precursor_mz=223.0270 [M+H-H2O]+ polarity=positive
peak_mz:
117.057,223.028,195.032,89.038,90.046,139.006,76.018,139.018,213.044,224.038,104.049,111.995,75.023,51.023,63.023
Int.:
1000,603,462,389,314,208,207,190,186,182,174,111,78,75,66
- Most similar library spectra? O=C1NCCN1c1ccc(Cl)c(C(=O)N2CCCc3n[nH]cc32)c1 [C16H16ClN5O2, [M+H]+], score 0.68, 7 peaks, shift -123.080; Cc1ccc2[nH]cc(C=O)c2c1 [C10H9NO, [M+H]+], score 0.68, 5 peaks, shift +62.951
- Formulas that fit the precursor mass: C10H9ClN2O3 (+0.5 ppm), C8H5FN4O4 (+3.4 ppm), C6H7F3N4OS (+4.3 ppm); 10 CHNOPSFCl formulas within 5 ppm
- What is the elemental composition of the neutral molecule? C10H9ClN2O3
- Which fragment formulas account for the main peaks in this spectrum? 195.032 C9H8ClN2O+; 139.006 C6H4ClN2+; 117.057 C8H7N+; 104.049 C7H6N+; 75.023 C6H3+
- Neutral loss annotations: CO (carbon monoxide) to 195.032
- Identify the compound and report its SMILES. c1(N2CCNC2=O)ccc(Cl)c(C(=O)O)c1
- Identify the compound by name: 2-chloro-5-(2-oxoimidazolidin-1-yl)benzoic acid
- MS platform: Orbitrap ID-X, MSn scans merged into one pseudo-MS2
- Which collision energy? merged NCE 20/40/45/60
